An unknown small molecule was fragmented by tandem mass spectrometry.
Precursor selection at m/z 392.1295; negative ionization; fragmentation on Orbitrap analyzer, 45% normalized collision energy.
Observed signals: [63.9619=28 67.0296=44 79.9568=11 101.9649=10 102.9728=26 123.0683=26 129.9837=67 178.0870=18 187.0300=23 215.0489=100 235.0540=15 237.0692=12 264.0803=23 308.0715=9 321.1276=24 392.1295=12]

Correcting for [M-H]-, the parent compound comes out at 392.1295 + 1.0073 = 393.1368 Da.
Of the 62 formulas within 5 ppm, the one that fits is C18H23N3O5S (+2.4 ppm, RDBE 9).
Interpretation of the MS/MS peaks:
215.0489 C8H11N2O3S-, loss of C10H11NO2
129.9837 C3H2N2O2S-, loss of C15H20NO3
123.0683 C7H9NO-, loss of C11H13N2O4S
67.0296 C3H3N2-, loss of C15H19NO5S
63.9619 O2S-, loss of C18H22N3O3
Rough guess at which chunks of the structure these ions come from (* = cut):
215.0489 *S(=O)(=O)c1cnn(C2CCOCC2)c1
129.9837 *n1cc(S(*)(=O)=O)cn1
67.0296 *c1cnn(*)c1
Identified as CN(c1cccc(CCC(=O)O)c1)S(=O)(=O)c1cnn(C2CCOCC2)c1 (molecular formula C18H23N3O5S).
